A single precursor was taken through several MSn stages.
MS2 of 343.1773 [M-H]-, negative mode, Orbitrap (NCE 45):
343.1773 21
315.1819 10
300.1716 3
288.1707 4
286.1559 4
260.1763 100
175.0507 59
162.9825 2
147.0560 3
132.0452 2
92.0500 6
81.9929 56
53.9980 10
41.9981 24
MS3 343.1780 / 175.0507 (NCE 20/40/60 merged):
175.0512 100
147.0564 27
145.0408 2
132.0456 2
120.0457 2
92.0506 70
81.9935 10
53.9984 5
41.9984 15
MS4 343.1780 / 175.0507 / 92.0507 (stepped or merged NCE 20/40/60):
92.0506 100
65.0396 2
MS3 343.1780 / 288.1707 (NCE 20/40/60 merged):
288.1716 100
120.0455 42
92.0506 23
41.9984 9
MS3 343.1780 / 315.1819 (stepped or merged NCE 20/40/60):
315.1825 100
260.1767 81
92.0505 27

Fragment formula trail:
C18H23N4O3-, minus C9H16N2O gives C9H7N2O2-, minus C3HNO2 gives C6H6N-
C18H23N4O3-, minus C2HNO gives C16H22N3O2-
C18H23N4O3-, minus CO gives C17H23N4O2-
What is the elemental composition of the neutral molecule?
C18H24N4O3
In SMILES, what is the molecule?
CN1CCC(CCNC(=O)c2ccc3c(c2)NC(=O)CNC3=O)CC1
